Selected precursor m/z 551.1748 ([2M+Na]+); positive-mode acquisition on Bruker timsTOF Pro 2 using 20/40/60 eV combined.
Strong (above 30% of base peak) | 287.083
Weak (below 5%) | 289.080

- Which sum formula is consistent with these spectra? C13H16N2O2S
